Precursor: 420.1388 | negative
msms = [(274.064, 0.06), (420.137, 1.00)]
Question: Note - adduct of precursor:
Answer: [M-H]-
Question: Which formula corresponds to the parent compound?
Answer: C23H23N3O3S
Question: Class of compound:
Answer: Benzoxazines / Benzoxazinones
Question: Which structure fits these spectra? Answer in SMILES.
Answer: CCN1C(=O)COc2ccc(-c3csc(NC(=O)CCc4ccc(C)cc4)n3)cc21
Question: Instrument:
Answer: Orbitrap ID-X
Question: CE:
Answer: 20% (normalized)
